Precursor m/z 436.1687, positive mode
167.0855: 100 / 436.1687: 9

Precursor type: [M+H]+
Predicted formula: C24H25N3O3S
Neutral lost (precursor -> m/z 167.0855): C11H15N3O3S
Index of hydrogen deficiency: 14
Best-matching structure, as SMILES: Cc1ccc(N2CCCS2(=O)=O)cc1NC(=O)NC(c1ccccc1)c1ccccc1
Instrument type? Orbitrap ID-X
Which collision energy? NCE 20%
